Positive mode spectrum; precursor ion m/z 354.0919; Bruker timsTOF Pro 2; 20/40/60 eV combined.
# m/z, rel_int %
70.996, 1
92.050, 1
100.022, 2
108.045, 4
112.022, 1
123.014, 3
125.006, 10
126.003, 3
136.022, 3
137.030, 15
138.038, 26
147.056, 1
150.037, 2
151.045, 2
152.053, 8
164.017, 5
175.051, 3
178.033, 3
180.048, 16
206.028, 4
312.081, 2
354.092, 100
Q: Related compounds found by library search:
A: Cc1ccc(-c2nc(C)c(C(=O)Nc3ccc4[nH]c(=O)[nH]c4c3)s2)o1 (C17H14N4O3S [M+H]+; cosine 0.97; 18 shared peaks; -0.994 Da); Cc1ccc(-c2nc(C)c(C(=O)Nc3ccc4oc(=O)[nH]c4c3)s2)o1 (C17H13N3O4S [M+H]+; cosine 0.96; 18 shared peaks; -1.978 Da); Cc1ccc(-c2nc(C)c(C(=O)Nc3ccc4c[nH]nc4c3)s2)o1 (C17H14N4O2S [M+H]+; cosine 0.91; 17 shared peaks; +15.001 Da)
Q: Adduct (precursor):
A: [M+H]+
Q: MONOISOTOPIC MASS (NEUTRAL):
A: 353.0834
Q: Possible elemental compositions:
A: C18H15N3O3S (+3.4 ppm), C16H12FN7S (-3.6 ppm), C18H15F4NS (-4.3 ppm); 99 CHNOPSFCl formulas within 10 ppm
Q: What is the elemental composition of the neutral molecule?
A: C18H15N3O3S
Q: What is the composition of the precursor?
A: C18H16N3O3S+
Q: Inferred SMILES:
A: Cc1ccc(-c2nc(C)c(C(=O)Nc3ccc4oc(C)nc4c3)s2)o1
Q: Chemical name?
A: 4-methyl-N-(2-methyl-1,3-benzoxazol-5-yl)-2-(5-methylfuran-2-yl)-1,3-thiazole-5-carboxamide
